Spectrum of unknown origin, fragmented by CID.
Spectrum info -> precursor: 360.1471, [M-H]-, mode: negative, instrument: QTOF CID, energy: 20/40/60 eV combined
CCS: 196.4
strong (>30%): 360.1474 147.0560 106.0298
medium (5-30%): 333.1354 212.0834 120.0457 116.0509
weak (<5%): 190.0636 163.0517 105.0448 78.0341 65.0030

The [M-H]- assignment implies a neutral mass of 360.1471 + 1.0073 = 361.1544 Da.
Formula: C20H19N5O2, +1.4 ppm, RDBE 14 (one of 66 candidates at 10 ppm).
Taking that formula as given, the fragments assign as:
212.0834 C12H10N3O-, loss of C8H8N2O
190.0636 C9H8N3O2-, loss of C11H10N2
163.0517 C8H7N2O2-, loss of C12H11N3
147.0560 C8H7N2O-, loss of C12H11N3O
For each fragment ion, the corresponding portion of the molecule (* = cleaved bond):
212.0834 *C(=O)NCCc1ccn(-c2ccccc2)n1
190.0636 *NC(=O)c1cc(C)nc2onc(C)c12
147.0560 *c1cc(C)nc2onc(C)c12
Output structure Cc1cc(C(=O)NCCc2ccn(-c3ccccc3)n2)c2c(C)noc2n1, formula C20H19N5O2.
